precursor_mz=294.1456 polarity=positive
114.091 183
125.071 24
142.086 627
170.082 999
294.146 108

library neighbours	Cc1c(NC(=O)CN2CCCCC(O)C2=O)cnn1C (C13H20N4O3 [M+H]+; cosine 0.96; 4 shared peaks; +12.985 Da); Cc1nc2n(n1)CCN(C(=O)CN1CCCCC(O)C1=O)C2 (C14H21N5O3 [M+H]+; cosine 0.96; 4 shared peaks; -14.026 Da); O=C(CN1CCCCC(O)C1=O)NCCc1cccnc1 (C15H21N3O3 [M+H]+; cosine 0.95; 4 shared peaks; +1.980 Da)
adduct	[M+H]+
formula	C14H19N3O4
fragments	170.082 C8H12NO3+; 142.086 C7H12NO2+; 114.091 C6H12NO+
groups	amide, lactam, alcohol, methoxy, pyridine
smiles	OC1CCCCN(CC(=O)Nc2ccc(OC)nc2)C1=O
instrument	Bruker timsTOF Pro 2
collision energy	20 eV
ccs	171.4
